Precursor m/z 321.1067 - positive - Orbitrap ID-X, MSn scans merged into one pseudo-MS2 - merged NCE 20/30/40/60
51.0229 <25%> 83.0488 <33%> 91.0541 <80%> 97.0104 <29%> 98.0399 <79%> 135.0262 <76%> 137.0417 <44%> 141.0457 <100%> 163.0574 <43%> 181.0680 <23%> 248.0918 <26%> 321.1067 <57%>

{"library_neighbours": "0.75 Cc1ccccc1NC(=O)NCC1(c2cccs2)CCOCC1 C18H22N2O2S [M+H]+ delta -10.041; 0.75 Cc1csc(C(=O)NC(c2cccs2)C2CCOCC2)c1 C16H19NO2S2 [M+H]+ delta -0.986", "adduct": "[M+H]+", "neutral_mass": "320.0995", "formula": "C16H17FN2O2S", "smiles": "O=C(NC(c1cccs1)C1CCOCC1)c1cncc(F)c1"}
